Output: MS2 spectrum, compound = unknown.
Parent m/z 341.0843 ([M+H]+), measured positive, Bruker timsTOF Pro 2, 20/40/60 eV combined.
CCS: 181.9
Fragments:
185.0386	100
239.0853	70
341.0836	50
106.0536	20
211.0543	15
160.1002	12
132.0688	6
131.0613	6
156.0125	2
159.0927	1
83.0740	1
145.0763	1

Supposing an [M+H]+ ion, M works out to 341.0843 - 1.0073 = 340.0770 Da.
Mass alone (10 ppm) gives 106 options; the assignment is C14H17ClN4O2S, error +2.8 ppm, RDBE 8.
Observed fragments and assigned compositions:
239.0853 C11H15N2O2S+, loss of C3H3ClN2
211.0543 C9H11N2O2S+, loss of C5H7ClN2
185.0386 C7H9N2O2S+, loss of C7H9ClN2
160.1002 C10H12N2+, loss of C4H6ClN2O2S
132.0688 C8H8N2+, loss of C6H10ClN2O2S
Possible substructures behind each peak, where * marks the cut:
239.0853 *C1CCN(c2ccc(S(C)(=O)=O)cn2)CC1
160.1002 *c1ccc(N2CCC(*)CC2)nc1
Note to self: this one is CS(=O)(=O)c1ccc(N2CCC(n3cc(Cl)cn3)CC2)nc1, C14H17ClN4O2S.
